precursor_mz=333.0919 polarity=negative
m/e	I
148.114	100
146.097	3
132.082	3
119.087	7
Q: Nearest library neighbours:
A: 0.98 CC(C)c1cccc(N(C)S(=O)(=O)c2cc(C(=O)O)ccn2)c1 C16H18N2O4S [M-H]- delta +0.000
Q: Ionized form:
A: [M-H]-
Q: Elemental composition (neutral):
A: C16H18N2O4S
Q: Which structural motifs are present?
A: carboxylic acid, aniline nitrogen, sulfonamide, benzene ring, pyridine
Q: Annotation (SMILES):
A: CC(C)c1ccc(N(C)S(=O)(=O)c2cc(C(=O)O)ccn2)cc1
Q: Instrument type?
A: Bruker timsTOF Pro 2
Q: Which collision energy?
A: 60 eV
Q: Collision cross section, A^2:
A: 178.1
